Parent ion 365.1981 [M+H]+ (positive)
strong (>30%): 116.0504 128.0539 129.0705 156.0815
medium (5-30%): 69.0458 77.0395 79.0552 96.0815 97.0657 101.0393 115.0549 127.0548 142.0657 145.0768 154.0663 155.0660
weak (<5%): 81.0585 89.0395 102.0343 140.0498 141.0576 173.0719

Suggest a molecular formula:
C21H24N4O2
Write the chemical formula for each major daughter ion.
156.0815 C11H10N+, 142.0657 C10H8N+, 129.0705 C10H9+, 116.0504 C8H6N+, 69.0458 C3H5N2+
Please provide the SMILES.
N#Cc1cccc(C2(C(=O)NC3CC(Cn4ccnc4)CC3O)CCC2)c1
MS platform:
Bruker timsTOF Pro 2
Collision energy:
60 eV
CCS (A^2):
186.2
